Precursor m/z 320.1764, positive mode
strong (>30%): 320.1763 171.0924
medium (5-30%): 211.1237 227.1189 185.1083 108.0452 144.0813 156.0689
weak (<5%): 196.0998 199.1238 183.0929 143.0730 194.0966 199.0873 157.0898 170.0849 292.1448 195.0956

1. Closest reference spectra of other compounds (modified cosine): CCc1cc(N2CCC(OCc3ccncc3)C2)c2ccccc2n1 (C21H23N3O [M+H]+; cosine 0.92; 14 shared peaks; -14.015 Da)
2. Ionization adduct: [M+H]+
3. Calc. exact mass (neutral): 319.1685
4. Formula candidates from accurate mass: C17H22FN3O2 (-1.5 ppm), C20H21N3O (+2.1 ppm), C13H18FN9 (+6.9 ppm); 23 CHNOPSFCl formulas within 10 ppm
5. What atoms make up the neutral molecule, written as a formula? C20H21N3O
6. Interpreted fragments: 227.1189 C14H15N2O+, 211.1237 C14H15N2+, 185.1083 C12H13N2+, 171.0924 C11H11N2+, 108.0452 C6H6NO+
7. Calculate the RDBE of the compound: 12
8. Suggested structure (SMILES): C(OC1CCN(c2ccnc3c(C)cccc23)C1)c1ccncc1
9. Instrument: Bruker timsTOF Pro 2
10. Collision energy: 40 eV
11. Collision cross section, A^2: 166.9
